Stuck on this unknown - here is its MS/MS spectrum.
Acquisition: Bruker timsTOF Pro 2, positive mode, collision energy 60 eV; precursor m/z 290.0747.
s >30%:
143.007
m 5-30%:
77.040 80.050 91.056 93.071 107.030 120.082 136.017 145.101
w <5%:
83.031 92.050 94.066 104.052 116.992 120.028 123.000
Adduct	[M+H-H2O]+
Formula	C16H15ClFNO2
Smiles	Cc1ccc(CO)cc1NC(=O)Cc1ccc(F)cc1Cl
Name	2-(2-chloro-4-fluorophenyl)-N-[5-(hydroxymethyl)-2-methylphenyl]acetamide
